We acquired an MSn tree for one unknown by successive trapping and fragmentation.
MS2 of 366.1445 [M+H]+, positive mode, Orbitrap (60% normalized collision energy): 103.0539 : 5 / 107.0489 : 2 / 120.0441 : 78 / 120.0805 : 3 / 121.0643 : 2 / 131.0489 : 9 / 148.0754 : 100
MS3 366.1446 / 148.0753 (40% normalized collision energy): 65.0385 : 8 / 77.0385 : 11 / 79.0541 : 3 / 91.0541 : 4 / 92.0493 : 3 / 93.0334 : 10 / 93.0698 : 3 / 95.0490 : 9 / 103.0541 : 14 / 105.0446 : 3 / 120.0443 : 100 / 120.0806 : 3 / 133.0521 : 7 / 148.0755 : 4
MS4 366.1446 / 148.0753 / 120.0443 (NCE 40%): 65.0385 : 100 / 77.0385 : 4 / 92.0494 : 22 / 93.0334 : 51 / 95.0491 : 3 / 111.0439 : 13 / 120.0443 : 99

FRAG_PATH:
C20H20N3O4+, minus C11H10N2O3 gives C9H10NO+, minus C2H4 gives C7H6NO+
Formula:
C20H19N3O4
Record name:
4-{[3-(2-ETHOXYPHENYL)-1,2,4-OXADIAZOL-5-YL]METHYL}-2-METHYL-3,4-DIHYDRO-2H-1,4-BENZOXAZIN-3-ONE
SMILES:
n1oc(CN2C(=O)C(C)Oc3ccccc32)nc1-c1ccccc1OCC
